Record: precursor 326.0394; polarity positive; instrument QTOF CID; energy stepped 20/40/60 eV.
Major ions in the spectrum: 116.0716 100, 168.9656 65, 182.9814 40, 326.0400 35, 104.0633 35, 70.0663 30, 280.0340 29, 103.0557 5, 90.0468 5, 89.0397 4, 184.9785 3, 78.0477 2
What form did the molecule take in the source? [M+H]+
What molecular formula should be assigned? C14H16BrNO3
SMILES: C1CC(C(=O)O)N(C(=O)CCc2ccc(Br)cc2)C1
What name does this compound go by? 1-[3-(4-bromophenyl)propanoyl]pyrrolidine-2-carboxylic acid
